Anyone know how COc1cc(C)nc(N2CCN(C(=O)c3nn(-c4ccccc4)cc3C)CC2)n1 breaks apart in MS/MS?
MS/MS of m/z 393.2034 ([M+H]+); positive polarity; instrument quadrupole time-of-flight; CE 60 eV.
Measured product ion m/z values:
# mass/charge|Relative intensity|label
77.039|9|C6H5+
103.055|4|
104.050|8|
116.050|4|
117.058|9|
128.050|14|C9H6N+
130.066|18|
140.050|3|C10H6N+
142.053|22|C9H6N2+
155.061|4|C10H7N2+
156.068|3|C10H8N2+
157.076|3|C10H9N2+
184.087|7|C11H10N3+
185.072|100|C11H9N2O+
CCS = 188.6
